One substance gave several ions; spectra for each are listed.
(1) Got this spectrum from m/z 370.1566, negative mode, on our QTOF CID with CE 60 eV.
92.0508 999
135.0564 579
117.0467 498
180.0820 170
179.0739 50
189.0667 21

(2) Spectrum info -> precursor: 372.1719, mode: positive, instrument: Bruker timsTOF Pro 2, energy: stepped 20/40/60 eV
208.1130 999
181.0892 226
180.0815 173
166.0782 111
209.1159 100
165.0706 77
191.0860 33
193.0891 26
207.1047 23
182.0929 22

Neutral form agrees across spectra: 371.1639 from 370.1566 as [M-H]-; 371.1646 from 372.1719 as [M+H]+.
{"formula": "C23H21N3O2", "fragments": "from the [M-H]- precursor, 180.0820 C13H10N-; 179.0739 C13H9N-; 135.0564 C7H7N2O-; 117.0467 C7H5N2-; 92.0508 C6H6N-", "name": "4-{2-[(9H-fluoren-2-yl)amino]propanamido}benzamide", "smiles": "CC(Nc1ccc2c(c1)Cc1ccccc1-2)C(=O)Nc1ccc(C(N)=O)cc1"}
